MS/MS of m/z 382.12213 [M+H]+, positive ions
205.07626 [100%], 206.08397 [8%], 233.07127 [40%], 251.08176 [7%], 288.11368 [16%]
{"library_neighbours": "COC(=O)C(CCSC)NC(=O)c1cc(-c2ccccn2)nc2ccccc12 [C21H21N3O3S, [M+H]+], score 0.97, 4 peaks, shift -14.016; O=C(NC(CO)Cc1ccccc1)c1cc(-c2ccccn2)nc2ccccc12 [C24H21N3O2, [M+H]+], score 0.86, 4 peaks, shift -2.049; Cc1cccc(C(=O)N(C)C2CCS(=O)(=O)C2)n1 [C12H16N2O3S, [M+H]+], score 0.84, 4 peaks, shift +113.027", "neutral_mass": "381.1147", "formula": "C20H19N3O3S", "precursor_ion": "C20H20N3O3S+", "fragments": "288.11368 C18H14N3O+; 233.07127 C15H9N2O+; 205.07626 C14H9N2+", "rdbe": "13", "class": "Carboxylic acids and derivatives / Amino acids, peptides, and analogues", "smiles": "CSCCC(NC(=O)c1cc(-c2ccccn2)nc2ccccc12)C(=O)O", "instrument": "Orbitrap ID-X", "collision_energy": "45% (normalized)"}
